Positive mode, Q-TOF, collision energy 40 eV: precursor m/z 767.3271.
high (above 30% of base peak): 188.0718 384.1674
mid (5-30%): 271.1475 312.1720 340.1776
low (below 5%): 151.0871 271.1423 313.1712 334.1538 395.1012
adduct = [2M+H]+
neutral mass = 383.1594
formula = C19H21N5O4
precursor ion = C38H43N10O8+
fragments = 340.1776 C18H22N5O2+; 188.0718 C11H10NO2+
smiles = O=C(O)c1cn(C2CCCN(C(=O)c3ccc(N4CCCC4=O)cc3)C2)nn1
